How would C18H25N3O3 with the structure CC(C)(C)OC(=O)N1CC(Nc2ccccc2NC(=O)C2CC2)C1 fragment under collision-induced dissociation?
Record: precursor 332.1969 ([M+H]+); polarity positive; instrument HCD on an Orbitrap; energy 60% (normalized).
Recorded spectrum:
41.038;8 (C3H5+)
56.049;3 (C3H6N+)
57.070;6 (C4H9+)
69.033;100 (C4H5O+)
91.054;3
92.049;2 (C6H6N+)
106.065;4 (C7H8N+)
118.065;3 (C8H8N+)
119.060;10 (C7H7N2+)
130.065;16 (C9H8N+)
131.060;3 (C8H7N2+)
132.068;23 (C8H8N2+)
133.076;2 (C8H9N2+)
135.091;2 (C8H11N2+)
145.076;4 (C9H9N2+)
147.091;26 (C9H11N2+)
159.092;49 (C10H11N2+)
233.108;7
